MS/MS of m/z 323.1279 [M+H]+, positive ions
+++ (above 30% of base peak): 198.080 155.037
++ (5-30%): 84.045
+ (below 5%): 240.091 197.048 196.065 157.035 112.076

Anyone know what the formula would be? C15H19ClN4O2. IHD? 8. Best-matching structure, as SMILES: O=C1CCC(CC(=O)N2CCN(c3ncccc3Cl)CC2)N1. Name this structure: 5-{2-[4-(3-chloropyridin-2-yl)piperazin-1-yl]-2-oxoethyl}pyrrolidin-2-one. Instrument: Bruker timsTOF Pro 2. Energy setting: 40 eV.
